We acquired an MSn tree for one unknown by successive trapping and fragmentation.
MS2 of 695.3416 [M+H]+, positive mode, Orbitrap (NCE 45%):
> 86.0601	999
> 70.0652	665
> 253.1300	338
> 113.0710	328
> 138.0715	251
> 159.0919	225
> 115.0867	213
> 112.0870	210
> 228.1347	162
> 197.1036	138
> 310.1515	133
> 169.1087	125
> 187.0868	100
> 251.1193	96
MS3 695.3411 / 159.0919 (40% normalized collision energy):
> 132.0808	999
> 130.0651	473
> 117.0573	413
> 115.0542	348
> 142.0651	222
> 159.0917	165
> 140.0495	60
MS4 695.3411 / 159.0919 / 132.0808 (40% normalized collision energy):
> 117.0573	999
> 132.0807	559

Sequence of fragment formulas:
C33H44FN10O6+, minus C23H33FN8O6 gives C10H11N2+, minus CHN gives C9H10N+
Predicted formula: C33H43FN10O6
Q: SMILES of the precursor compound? NC(=O)C(Cc1c[nH]c2ccccc12)NC(=O)CNC(=O)C(CCCN=C(N)N)NC(=O)C1CC(O)CN1C(=O)C(N)Cc1ccc(F)cc1
Library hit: Nemifitide
